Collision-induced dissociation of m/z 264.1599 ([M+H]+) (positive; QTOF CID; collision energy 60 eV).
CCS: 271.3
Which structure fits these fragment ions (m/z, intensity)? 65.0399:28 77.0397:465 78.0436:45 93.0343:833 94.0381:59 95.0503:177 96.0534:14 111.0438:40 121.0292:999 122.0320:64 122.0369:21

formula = C15H21NO3
fragments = 121.0292 C7H5O2+; 93.0343 C6H5O+; 77.0397 C6H5+
diagnostic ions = 77.0397 = phenyl
groups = amide; benzene ring
smiles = CC(C)(C)OC1CC(Oc2ccc(C(N)=O)cc2)C1
